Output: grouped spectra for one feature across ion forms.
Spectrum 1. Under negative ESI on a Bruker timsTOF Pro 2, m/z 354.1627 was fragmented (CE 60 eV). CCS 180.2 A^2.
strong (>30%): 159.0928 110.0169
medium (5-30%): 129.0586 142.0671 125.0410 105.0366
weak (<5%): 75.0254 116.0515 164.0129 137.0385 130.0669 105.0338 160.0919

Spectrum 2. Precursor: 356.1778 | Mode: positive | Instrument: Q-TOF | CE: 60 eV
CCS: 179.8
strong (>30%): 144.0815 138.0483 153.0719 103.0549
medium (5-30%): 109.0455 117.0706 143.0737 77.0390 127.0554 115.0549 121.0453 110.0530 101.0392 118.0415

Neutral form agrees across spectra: 355.1700 from 354.1627 as [M-H]-, 355.1705 from 356.1778 as [M+H]+.
Question: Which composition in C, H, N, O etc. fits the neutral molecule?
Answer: C20H22FN3O2
Question: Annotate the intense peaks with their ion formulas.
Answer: from the [M-H]- precursor, 159.0928 C10H11N2-; 129.0586 C9H7N-; 125.0410 C7H6FO-
Question: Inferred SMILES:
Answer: COc1ccc(C(C)NC(=O)NCCc2c[nH]c3ccccc23)cc1F
Question: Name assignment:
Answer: 1-[1-(3-fluoro-4-methoxyphenyl)ethyl]-3-[2-(1H-indol-3-yl)ethyl]urea
